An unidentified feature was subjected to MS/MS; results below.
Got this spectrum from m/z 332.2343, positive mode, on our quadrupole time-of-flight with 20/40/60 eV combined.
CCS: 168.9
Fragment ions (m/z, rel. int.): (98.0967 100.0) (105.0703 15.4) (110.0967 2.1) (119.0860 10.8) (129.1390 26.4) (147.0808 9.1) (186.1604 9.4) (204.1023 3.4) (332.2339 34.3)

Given [M+H]+, one obtains M = 332.2343 - 1.0073 = 331.2270 Da.
Mass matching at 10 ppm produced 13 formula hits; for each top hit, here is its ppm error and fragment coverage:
C12H29N9S +1.1 ppm, 90%
C19H29N3O2 +3.2 ppm, 100%
C14H30ClN7 +5.7 ppm, 80%
C14H27F2N7 -7.8 ppm, 88%
C12H26FN9O +7.8 ppm, 93%
Given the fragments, C19H29N3O2 is the most plausible formula (+3.2 ppm; RDBE 7).
Interpretation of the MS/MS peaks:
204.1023 C12H14NO2+, loss of C7H16N2
186.1604 C9H20N3O+, loss of C10H10O
147.0808 C10H11O+, loss of C9H19N3O
129.1390 C7H17N2+, loss of C12H13NO2
119.0860 C9H11+, loss of C10H19N3O2
105.0703 C8H9+, loss of C11H21N3O2
98.0967 C6H12N+, loss of C13H18N2O2
Which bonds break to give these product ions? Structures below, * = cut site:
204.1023 *C(=O)CNC(=O)CCc1ccc(C)cc1
186.1604 *NCC(=O)N1CCC(CNC)CC1
147.0808 *C(=O)CCc1ccc(C)cc1
129.1390 *N1CCC(CNC)CC1
This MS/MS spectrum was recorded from CNCC1CCN(C(=O)CNC(=O)CCc2ccc(C)cc2)CC1, which has the formula C19H29N3O2.
